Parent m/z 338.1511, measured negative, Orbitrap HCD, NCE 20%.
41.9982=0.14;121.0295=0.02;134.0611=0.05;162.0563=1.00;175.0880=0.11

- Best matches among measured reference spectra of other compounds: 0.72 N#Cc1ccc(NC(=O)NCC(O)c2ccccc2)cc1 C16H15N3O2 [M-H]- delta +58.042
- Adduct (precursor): [M-H]-
- So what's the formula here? C19H21N3O3
- SMILES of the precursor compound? CN1C(=O)CCc2cc(NC(=O)NCC(O)c3ccccc3)ccc21
